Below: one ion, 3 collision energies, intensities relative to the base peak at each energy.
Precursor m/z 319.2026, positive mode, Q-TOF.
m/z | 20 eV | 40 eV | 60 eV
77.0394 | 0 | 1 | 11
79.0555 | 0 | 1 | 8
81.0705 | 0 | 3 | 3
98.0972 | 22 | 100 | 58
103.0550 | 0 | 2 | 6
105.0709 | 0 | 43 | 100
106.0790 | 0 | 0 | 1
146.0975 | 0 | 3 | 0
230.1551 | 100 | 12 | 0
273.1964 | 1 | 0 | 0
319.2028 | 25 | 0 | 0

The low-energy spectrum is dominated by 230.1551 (C15H20NO+), the high-energy spectrum by 105.0709 (C8H9+).
{"adduct": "[M+H]+", "fragments": "230.1551 C15H20NO+, 105.0709 C8H9+, 98.0972 C6H12N+, 77.0394 C6H5+", "formula": "C18H26N2O3", "smiles": "Cc1ccc(CC(=O)N2CCCC(N(C)CC(=O)O)CC2)cc1"}
